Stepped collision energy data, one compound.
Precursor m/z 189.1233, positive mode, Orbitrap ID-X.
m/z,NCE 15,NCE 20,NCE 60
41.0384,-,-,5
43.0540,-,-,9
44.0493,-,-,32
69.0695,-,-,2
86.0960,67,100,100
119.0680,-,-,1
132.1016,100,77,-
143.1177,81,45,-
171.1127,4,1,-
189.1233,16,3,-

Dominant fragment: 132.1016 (C6H14NO2+) at low energy, 86.0960 (C5H12N+) at high energy.
State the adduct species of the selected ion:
[M+H]+
Interpreted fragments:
143.1177 C7H15N2O+, 132.1016 C6H14NO2+, 86.0960 C5H12N+, 44.0493 C2H6N+
Formula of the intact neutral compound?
C8H16N2O3
Candidate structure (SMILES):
CC(C)CC(NC(=O)CN)C(=O)O
Name:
Glycyl-L-leucine
